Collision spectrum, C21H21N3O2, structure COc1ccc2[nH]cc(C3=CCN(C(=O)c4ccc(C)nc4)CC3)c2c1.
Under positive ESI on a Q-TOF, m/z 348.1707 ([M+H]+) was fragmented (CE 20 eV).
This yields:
348.171:100[C21H22N3O2+] 149.072:98[C8H9N2O+] 227.119:51[C14H15N2O+] 212.108:13[C14H14NO+] 122.062:3[C7H8NO+] 200.108:3[C13H14NO+]
Ion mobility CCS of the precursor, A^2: 183.4
